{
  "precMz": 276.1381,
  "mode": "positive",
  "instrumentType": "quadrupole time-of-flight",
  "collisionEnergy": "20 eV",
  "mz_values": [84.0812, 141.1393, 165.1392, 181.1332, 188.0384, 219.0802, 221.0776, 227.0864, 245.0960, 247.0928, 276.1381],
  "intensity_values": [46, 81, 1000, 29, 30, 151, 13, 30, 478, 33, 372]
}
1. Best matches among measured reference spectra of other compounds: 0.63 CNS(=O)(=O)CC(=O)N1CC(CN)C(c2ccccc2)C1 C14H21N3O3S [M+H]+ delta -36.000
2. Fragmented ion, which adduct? [M+H]+
3. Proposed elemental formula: C11H21N3O3S
4. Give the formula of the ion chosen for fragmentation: C11H22N3O3S+
5. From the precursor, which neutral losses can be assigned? CH5N (methylamine) to 245.0960
6. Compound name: N-cyclopropyl-2-(methylsulfamoyl)-N-[(pyrrolidin-2-yl)methyl]acetamide
7. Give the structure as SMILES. CNS(=O)(=O)CC(=O)N(CC1CCCN1)C1CC1
